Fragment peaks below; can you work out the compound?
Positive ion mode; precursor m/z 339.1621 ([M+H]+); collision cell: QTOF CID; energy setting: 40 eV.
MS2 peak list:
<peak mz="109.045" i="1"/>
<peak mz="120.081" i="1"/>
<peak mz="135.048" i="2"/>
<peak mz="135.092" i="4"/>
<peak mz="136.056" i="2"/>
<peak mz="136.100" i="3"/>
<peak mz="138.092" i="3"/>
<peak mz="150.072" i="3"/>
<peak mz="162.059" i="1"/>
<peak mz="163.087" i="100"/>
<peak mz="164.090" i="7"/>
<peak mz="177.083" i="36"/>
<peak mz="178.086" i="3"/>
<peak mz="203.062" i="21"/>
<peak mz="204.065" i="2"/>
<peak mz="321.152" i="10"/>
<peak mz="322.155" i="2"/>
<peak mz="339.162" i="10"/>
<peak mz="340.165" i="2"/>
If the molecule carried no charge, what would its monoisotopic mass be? 338.1543
What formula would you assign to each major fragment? 321.152 C19H18FN4+, 203.062 C11H8FN2O+, 177.083 C10H10FN2+, 163.087 C9H11N2O+
Annotate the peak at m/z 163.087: C9H11N2O+
Identify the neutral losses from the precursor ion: H2O (water) to 321.152
Molecular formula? C19H19FN4O
Structural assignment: Cc1cc(C)c(NC(=O)c2nn(-c3ccc(F)cc3)cc2C)c(C)n1
